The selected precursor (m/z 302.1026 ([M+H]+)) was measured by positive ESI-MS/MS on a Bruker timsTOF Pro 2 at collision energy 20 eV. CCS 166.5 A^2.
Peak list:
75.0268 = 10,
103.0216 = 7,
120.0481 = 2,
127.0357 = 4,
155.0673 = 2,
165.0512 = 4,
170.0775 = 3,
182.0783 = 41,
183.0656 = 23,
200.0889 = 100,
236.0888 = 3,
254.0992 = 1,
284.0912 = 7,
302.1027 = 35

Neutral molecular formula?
C14H17F2NO2S
Suggested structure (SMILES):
CSCCC(=O)NC1CCOC1c1ccc(F)c(F)c1
